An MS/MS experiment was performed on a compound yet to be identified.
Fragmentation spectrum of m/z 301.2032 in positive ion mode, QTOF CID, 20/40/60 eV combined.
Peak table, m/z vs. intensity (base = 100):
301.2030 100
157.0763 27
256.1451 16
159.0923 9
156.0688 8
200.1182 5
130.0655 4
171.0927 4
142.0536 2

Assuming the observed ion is [M+H]+, M is 301.2032 - 1.0073 = 300.1959 Da.
Candidates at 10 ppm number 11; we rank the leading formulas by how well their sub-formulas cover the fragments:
C17H24N4O +3.0 ppm, 100%
C10H21FN10 +8.2 ppm, 47%
C12H24F4N4 +7.4 ppm, 21%
With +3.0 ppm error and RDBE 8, C17H24N4O fits the fragments better than the alternatives.
Diagnostic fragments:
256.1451 C15H18N3O+, loss of dimethylamine or ethylamine (C2H7N)
200.1182 C12H14N3+, loss of C5H11NO
171.0927 C11H11N2+, loss of C6H14N2O
159.0923 C10H11N2+, loss of C7H14N2O
157.0763 C10H9N2+, loss of C7H16N2O
156.0688 C10H8N2+, loss of C7H17N2O
Here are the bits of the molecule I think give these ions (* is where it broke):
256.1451 *CC1CN(Cc2nc3ccccc3nc2C)CCO1
159.0923 *Cc1nc2ccccc2nc1C
157.0763 *Cc1nc2ccccc2nc1C
156.0688 *Cc1nc2ccccc2nc1C
Here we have dimethyl({4-[(3-methylquinoxalin-2-yl)methyl]morpholin-2-yl}methyl)amine, C17H24N4O, whose SMILES is Cc1nc2ccccc2nc1CN1CCOC(CN(C)C)C1.
